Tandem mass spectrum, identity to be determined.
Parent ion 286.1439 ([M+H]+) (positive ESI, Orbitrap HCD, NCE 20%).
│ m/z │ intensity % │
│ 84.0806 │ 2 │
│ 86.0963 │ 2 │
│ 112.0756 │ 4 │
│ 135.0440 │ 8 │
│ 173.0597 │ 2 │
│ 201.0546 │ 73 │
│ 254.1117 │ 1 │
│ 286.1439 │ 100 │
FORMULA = C17H19NO3
SMILES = O=C(C=CC=Cc1ccc2c(c1)OCO2)N1CCCCC1
NAME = piperine
MAIN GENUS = Piper
